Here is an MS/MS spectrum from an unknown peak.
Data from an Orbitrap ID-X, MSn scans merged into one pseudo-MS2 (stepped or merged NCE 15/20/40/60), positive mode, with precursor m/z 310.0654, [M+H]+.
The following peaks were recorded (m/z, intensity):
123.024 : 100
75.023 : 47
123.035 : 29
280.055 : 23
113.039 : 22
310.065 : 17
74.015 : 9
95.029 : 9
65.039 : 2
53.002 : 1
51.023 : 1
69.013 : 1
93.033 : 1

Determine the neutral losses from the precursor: CH2O (formaldehyde) to 280.055
Top-ranked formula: C13H12FN3O3S
Annotation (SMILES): CSc1nnc(C)c(=O)n1COC(=O)c1cccc(F)c1
